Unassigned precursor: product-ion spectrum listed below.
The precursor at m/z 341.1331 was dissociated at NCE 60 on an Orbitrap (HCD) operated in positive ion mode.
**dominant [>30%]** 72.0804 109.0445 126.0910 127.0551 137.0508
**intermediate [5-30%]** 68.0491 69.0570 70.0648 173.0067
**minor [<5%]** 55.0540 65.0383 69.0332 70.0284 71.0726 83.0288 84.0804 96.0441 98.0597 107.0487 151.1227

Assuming [M+H]+, what neutral mass results? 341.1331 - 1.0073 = 340.1258 Da.
Filtering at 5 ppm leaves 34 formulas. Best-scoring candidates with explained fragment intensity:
C14H15F3N6O -0.4 ppm, 100%
C16H21FN2O3S +0.4 ppm, 100%
C10H22FN6O2PS +3.4 ppm, 100%
C11H16F4N6O2 -3.7 ppm, 97%
C9H18F2N8O2S +4.9 ppm, 100%
C16H21FN2O3S or C14H15F3N6O? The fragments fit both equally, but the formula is C16H21FN2O3S (+0.4 ppm, RDBE 7).
Product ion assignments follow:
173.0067 C7H6FO2S+, loss of C9H16N2O
126.0910 C7H12NO+, loss of C9H10FNO2S
109.0445 C7H6F+, loss of C9H16N2O3S; fluorobenzyl
72.0804 C4H10N+, loss of C12H12FNO3S
70.0648 C4H8N+, loss of C12H14FNO3S; pyrrolinium (proline/pyrrolidine immonium)
69.0570 C4H7N+, loss of C12H15FNO3S
68.0491 C4H6N+, loss of C12H16FNO3S
Q: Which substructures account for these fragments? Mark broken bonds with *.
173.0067 *S(=O)(=O)c1cc(C)cc(F)c1
109.0445 *c1cc(C)cc(F)c1
72.0804 *N1CCCC1
70.0648 *N1CCCC1
Verdict: Cc1cc(F)cc(S(=O)(=O)N2CCC(C(=O)N3CCCC3)C2)c1 (formula C16H21FN2O3S).
